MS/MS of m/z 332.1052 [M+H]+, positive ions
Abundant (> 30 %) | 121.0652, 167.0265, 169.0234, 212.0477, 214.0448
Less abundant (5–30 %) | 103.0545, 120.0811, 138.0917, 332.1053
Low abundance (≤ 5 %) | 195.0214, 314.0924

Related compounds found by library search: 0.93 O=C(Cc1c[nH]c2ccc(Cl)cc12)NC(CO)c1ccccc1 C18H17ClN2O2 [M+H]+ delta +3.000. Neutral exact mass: 331.0975. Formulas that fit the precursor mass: C9H11F6N7 (-0.3 ppm), C11H18ClN7OS (-0.9 ppm), C18H18ClNO3 (+1.2 ppm), C10H23Cl2N5OS (-6.4 ppm), C14H14ClN7O (+9.3 ppm); 70 CHNOPSFCl formulas within 10 ppm. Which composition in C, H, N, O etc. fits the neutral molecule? C18H18ClNO3. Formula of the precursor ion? C18H19ClNO3+. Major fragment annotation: 212.0477 C10H11ClNO2+; 167.0265 C9H8ClO+; 138.0917 C8H12NO+; 121.0652 C8H9O+; 120.0811 C8H10N+. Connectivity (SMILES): O=C(Cc1cc(Cl)cc2c1OCC2)NC(CO)c1ccccc1. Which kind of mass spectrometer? Bruker timsTOF Pro 2. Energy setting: 20 eV. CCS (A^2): 174.4.
